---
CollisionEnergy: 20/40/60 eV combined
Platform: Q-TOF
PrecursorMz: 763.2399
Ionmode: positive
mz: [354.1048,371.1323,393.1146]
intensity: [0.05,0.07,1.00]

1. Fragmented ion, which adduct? [2M+Na]+
2. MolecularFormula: C19H16F2N4O2
